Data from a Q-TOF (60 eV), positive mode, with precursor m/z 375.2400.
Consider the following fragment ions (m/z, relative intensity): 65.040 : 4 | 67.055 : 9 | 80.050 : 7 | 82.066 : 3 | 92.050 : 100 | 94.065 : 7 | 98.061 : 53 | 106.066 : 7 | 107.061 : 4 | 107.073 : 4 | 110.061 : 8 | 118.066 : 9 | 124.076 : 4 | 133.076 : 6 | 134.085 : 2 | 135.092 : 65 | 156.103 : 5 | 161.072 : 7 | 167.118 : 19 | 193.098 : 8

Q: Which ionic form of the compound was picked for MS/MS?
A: [M+H]+
Q: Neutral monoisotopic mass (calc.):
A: 374.2318
Q: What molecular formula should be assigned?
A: C20H30N4O3
Q: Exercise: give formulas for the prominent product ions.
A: 193.098 C10H13N2O2+; 167.118 C9H15N2O+; 135.092 C8H11N2+; 118.066 C8H8N+; 110.061 C6H8NO+; 98.061 C5H8NO+; 92.050 C6H6N+; 67.055 C5H7+
Q: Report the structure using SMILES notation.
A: COCCN(Cc1ccccn1)C(=O)C1CCN(C(=O)N2CCCC2)CC1
